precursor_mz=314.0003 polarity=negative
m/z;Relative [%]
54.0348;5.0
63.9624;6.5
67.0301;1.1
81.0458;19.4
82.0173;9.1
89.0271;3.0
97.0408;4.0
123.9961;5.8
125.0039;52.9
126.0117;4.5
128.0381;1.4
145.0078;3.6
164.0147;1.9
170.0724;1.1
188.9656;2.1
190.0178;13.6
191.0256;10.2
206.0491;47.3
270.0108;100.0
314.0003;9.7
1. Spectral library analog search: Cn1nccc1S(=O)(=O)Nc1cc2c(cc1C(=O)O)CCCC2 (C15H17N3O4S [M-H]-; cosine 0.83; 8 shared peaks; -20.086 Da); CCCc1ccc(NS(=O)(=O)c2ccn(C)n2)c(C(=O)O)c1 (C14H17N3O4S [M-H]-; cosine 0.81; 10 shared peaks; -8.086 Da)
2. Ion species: [M-H]-
3. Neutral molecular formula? C11H10ClN3O4S
4. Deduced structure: Cn1nccc1S(=O)(=O)Nc1ccc(Cl)cc1C(=O)O
5. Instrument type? Orbitrap ID-X, MSn scans merged into one pseudo-MS2
6. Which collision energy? NCE 20/30/40/60 merged
